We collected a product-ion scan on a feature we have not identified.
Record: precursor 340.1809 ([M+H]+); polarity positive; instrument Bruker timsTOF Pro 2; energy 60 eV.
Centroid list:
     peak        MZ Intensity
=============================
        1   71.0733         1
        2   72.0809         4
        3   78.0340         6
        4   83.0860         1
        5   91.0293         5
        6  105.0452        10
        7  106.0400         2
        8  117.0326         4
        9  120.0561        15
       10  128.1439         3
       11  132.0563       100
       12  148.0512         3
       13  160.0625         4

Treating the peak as [M+H]+ leaves a neutral of 340.1809 - 1.0073 = 339.1736 Da.
Accurate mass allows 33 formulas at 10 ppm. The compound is C15H25N5O2S (+2.1 ppm, 6 rings plus double bonds).
Major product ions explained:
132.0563 C7H6N3+, loss of C8H20N2O2S
128.1439 C8H18N+, loss of C7H8N4O2S
120.0561 C6H6N3+, loss of C9H20N2O2S
72.0809 C4H10N+, loss of C11H16N4O2S
Annotation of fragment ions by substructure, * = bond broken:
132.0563 *c1cnc2c(cnn2C)c1
128.1439 *C(CC(C)C)CN(C)C
120.0561 *c1cnc2c(cnn2*)c1
72.0809 *C(*)CN(C)C
It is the C15H25N5O2S compound drawn as CC(C)CC(CN(C)C)NS(=O)(=O)c1cnc2c(cnn2C)c1.
